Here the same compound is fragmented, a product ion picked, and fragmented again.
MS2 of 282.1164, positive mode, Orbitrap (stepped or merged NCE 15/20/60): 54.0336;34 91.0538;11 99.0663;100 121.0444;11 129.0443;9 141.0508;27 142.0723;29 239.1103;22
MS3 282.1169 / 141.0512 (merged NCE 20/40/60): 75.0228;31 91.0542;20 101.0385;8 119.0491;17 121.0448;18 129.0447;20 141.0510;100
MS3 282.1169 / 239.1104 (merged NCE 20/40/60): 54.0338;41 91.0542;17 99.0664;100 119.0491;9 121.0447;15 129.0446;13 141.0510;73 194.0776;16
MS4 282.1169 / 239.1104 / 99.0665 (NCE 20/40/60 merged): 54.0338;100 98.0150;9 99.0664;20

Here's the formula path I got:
C12H14F2N5O+, minus C4H7N5O gives C8H7F2+
C12H14F2N5O+, minus CHNO gives C11H13F2N4+, minus C8H6F2 gives C3H7N4+
1. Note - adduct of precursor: [M+H]+
2. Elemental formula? C12H13F2N5O
3. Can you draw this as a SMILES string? CC(c1ccc(F)c(F)c1)n1cc(CNC(N)=O)nn1
4. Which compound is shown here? ({1-[1-(3,4-difluorophenyl)ethyl]-1H-1,2,3-triazol-4-yl}methyl)urea
